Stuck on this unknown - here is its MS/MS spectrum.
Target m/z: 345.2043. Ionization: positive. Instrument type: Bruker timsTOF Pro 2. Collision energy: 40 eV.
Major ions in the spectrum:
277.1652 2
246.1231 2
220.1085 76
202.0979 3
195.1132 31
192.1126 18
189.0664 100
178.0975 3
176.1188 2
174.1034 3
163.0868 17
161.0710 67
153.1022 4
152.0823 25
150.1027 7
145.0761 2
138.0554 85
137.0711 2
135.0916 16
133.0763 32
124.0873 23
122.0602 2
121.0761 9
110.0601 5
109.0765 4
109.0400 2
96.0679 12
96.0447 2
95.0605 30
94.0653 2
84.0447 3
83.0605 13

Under [M+H]+, neutral M equals 345.2043 - 1.0073 = 344.1970 Da.
Against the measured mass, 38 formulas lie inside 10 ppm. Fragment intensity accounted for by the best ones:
C14H25FN6O3 -0.6 ppm, 58%
C9H26ClFN10O +1.9 ppm, 51%
C15H29N4O3P -2.0 ppm, 58%
C17H24N6O2 +2.8 ppm, 100%
C14H28N6O2S -7.0 ppm, 58%
The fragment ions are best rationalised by C17H24N6O2 (delta +2.8 ppm, RDBE 9).
Breaking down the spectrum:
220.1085 C11H14N3O2+, loss of C6H11N3
195.1132 C10H15N2O2+, loss of C7H10N4
189.0664 C10H9N2O2+, loss of C7H16N4
161.0710 C9H9N2O+, loss of C8H16N4O
152.0823 C7H10N3O+, loss of C10H15N3O
138.0554 C7H8NO2+, loss of C10H17N5
133.0763 C8H9N2+, loss of C9H16N4O2
124.0873 C6H10N3+, loss of C11H15N3O2
95.0605 C5H7N2+, loss of C12H18N4O2
Give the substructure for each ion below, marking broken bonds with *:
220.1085 *C(=O)C1CCC(=O)N(C)C1c1nccn1C
195.1132 *CCN(C)C(=O)C1CCC(=O)N(C)C1*
152.0823 *C(=O)N(C)CCn1cccn1
138.0554 *C(=O)C1CCC(=O)N(C)C1*
Result: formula C17H24N6O2, SMILES CN(CCn1cccn1)C(=O)C1CCC(=O)N(C)C1c1nccn1C
